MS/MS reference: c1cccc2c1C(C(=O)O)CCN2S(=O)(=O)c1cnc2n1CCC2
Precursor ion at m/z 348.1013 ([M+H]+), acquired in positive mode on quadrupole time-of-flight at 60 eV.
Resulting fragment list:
major (30-100%): 132.0815. moderate (5-30%): 117.0582 / 130.0659. minor (0-5%): 115.0547.
